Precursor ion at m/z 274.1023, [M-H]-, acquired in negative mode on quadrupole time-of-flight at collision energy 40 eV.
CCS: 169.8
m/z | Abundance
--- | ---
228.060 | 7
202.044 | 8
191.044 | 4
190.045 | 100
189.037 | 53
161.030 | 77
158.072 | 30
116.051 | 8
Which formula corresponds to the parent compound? C14H17N3OS. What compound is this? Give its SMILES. C1(CSc2nnc(-c3ccc(C)cc3)[nH]2)CCCO1.
